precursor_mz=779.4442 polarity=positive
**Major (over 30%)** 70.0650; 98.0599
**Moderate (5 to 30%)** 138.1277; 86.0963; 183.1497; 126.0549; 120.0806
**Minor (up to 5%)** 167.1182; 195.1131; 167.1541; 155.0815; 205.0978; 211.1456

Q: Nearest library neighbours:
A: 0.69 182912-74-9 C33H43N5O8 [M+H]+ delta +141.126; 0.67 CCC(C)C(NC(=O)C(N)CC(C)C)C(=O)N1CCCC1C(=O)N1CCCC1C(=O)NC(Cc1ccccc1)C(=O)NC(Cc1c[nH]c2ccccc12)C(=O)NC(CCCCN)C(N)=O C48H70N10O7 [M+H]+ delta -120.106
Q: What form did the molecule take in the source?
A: [M+H]+
Q: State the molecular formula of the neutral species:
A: C40H58N8O8
Q: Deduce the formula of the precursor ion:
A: C40H59N8O8+
Q: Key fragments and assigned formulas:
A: 120.0806 C8H10N+, 86.0963 C5H12N+, 70.0650 C4H8N+
Q: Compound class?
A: Amino acids, peptides, and analogues
Q: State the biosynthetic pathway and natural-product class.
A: Amino acids and Peptides; Oligopeptides; Cyclic peptides
Q: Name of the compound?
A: Heterophyllin B
Q: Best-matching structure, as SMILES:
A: CCC(C)C1NC(=O)C2CCCN2C(=O)C2CCCN2C(=O)C2CCCN2C(=O)C(CC(C)C)NC(=O)CNC(=O)CNC(=O)C(Cc2ccccc2)NC1=O
Q: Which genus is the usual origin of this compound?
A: Pseudostellaria
Q: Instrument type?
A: Orbitrap ID-X
Q: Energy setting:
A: 60% (normalized)
